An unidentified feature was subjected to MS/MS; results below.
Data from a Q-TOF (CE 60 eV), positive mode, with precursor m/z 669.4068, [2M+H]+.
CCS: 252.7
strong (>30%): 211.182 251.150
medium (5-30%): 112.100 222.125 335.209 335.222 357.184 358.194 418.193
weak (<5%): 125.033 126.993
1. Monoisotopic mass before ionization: 334.2005
2. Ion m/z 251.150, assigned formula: C12H19N4O2+
3. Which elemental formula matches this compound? C17H26N4O3
4. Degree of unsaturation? 7
5. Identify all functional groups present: amide; methoxy; pyrrolidine; pyrazole
6. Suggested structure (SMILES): COc1cc(C(=O)N2CCC3(CCN(C(=O)CC(C)C)C3)C2)n[nH]1
